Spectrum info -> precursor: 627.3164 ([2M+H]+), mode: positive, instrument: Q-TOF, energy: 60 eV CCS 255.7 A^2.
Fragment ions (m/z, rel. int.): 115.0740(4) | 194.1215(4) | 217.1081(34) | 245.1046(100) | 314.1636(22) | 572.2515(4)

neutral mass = 313.1539
formula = C16H19N5O2
fragments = 245.1046 C12H13N4O2+; 217.1081 C11H13N4O+
smiles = Cc1nn(C)c2ncc(NC(=O)C3CC(=O)N(C4CC4)C3)cc12
